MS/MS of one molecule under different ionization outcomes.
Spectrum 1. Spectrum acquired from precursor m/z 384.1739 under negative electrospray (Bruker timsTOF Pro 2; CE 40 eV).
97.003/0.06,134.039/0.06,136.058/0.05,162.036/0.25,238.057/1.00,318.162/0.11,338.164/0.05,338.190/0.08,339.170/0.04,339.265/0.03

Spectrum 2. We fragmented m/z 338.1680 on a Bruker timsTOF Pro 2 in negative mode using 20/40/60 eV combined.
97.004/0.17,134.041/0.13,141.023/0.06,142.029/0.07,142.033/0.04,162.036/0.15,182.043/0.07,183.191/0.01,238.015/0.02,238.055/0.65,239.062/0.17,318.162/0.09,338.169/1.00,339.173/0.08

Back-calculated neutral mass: 339.1757 from 384.1739 as [M+HCOO]-; 339.1753 from 338.1680 as [M-H]-.
formula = C17H23F2N3O2
fragments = from the [M-H]- precursor, 318.162 C17H21FN3O2-; 238.055 C11H8F2N2O2-; 162.036 C9H5FNO-; 134.041 C8H5FN-; 97.004 C3HN2O2-
smiles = CCCN1CCCN(C(=O)NCc2ccc(C(F)F)cc2)CC1=O
